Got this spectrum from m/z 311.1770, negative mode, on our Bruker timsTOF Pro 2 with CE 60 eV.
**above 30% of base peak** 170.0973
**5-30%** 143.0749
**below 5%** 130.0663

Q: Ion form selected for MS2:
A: [M-H]-
Q: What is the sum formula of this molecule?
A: C19H24N2O2
Q: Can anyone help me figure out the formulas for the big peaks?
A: 170.0973 C12H12N-; 130.0663 C9H8N-
Q: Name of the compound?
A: N-(4-methyloxan-4-yl)-2-(propan-2-yl)quinoline-4-carboxamide
Q: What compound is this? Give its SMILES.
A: CC(C)c1cc(C(=O)NC2(C)CCOCC2)c2ccccc2n1
